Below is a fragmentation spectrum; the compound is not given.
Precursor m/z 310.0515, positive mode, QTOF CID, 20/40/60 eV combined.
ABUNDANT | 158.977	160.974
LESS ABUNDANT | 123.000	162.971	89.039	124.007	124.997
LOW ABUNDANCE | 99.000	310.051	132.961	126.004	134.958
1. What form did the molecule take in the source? [M+H]+
2. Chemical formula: C14H13Cl2N3O
3. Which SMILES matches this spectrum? Cc1cnc(C(=O)N(C)Cc2cccc(Cl)c2Cl)cn1
